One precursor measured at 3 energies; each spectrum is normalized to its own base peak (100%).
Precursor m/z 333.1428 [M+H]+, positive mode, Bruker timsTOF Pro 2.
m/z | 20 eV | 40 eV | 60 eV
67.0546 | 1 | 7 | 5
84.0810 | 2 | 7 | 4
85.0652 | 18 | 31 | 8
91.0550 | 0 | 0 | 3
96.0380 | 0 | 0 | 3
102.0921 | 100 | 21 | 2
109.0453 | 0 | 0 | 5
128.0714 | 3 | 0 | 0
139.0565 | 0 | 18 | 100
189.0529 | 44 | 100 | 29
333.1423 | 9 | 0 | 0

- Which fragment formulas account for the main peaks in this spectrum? 189.0529 C9H8F3O+, 102.0921 C5H12NO+, 85.0652 C5H9O+
- Identify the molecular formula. C15H19F3N2O3
- Compound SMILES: COc1ccc(C(NC(=O)NCC2CCCO2)C(F)(F)F)cc1
- Library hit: 3-[(oxolan-2-yl)methyl]-1-[2,2,2-trifluoro-1-(4-methoxyphenyl)ethyl]urea
